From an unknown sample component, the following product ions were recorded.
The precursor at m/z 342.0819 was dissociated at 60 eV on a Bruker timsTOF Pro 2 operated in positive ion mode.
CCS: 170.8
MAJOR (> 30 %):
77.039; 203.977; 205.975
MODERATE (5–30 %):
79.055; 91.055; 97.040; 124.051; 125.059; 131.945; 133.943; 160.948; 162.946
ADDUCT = [M+H]+
PRECURSOR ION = C14H21BrN3O2+
FRAGMENTS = 203.977 C5H7BrN3O+; 91.055 C7H7+; 77.039 C6H5+
FORMULA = C14H20BrN3O2
NAME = 4-bromo-5-({[2-(hydroxymethyl)spiro[3.3]heptan-2-yl]methyl}amino)-2-methyl-2,3-dihydropyridazin-3-one
SMILES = Cn1ncc(NCC2(CO)CC3(CCC3)C2)c(Br)c1=O
